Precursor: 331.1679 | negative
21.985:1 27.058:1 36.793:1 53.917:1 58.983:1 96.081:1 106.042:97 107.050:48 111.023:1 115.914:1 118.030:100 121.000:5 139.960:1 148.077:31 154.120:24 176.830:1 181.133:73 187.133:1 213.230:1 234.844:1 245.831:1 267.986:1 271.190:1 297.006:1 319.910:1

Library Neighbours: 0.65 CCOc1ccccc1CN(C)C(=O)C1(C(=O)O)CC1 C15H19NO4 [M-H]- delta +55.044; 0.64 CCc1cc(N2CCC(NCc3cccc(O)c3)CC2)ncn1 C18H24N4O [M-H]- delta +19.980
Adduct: [M-H]-
Formula: C18H24N2O4
Fragments: 148.077 C9H10NO-, 118.030 C7H4NO-, 107.050 C7H7O-, 106.042 C7H6O-
Rdbe: 8
Smiles: c1cccc2c1C(C(=O)O)N(C(=O)CN1CCC(C)CC1)CCO2
Instrument: Bruker timsTOF Pro 2
Collision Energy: 60 eV
Ccs: 254.9
